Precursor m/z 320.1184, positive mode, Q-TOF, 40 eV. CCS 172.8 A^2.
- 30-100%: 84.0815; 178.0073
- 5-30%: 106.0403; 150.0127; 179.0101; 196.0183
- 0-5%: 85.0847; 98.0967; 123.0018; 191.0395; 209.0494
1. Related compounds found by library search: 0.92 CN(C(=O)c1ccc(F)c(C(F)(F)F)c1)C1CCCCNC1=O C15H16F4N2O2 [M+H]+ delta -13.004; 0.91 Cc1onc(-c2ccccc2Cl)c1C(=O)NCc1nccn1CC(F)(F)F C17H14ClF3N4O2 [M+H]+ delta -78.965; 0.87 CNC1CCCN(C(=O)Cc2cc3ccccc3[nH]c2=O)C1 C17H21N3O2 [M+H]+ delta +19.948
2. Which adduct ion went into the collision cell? [M+H]+
3. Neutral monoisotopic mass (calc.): 319.1103
4. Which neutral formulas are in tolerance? C14H17N5O2S (+2.6 ppm), C11H15F2N5O4 (+6.0 ppm), C18H19ClFNO (-8.8 ppm); 53 CHNOPSFCl formulas within 10 ppm
5. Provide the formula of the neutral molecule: C14H17N5O2S
6. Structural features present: amide; lactam; pyrazole; thiazole
7. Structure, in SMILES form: CN(C(=O)c1csc(-c2cn[nH]c2)n1)C1CCCCNC1=O
